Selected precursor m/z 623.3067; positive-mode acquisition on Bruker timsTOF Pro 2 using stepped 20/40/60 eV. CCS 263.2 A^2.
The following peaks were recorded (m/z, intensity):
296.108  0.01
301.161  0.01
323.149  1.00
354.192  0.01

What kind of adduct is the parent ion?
[2M+Na]+
Neutral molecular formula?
C16H20N4O2
Determine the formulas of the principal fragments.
323.149 C16H20N4NaO2+
